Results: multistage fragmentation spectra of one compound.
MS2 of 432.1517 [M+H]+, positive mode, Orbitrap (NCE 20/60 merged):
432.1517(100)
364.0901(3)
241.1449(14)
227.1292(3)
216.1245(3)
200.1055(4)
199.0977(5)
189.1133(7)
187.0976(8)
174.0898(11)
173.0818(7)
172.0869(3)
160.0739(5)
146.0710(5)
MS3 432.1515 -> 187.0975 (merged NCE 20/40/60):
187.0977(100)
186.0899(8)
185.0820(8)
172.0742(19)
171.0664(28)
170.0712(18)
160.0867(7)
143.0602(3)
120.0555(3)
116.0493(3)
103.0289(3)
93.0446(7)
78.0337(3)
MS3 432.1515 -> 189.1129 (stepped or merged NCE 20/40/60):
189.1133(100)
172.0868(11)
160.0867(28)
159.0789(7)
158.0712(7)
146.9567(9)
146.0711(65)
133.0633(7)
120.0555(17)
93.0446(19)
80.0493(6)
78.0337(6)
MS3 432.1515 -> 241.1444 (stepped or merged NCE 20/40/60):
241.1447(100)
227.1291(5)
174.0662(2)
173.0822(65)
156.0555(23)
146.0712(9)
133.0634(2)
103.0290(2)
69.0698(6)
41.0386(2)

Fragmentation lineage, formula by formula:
C20H26N5O2S2+ -(C10H15NO2S2)-> C10H11N4+
C20H26N5O2S2+ -(C10H13NO2S2)-> C10H13N4+
C20H26N5O2S2+ -(C6H9NO2S2)-> C14H17N4+
Q: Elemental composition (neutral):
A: C20H25N5O2S2
Q: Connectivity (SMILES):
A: O=S(=O)(c1cccs1)N1CCCC2(C1)Nc1cccnc1N=C2NC1CCCC1
Q: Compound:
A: (Chimeric precursor selection)
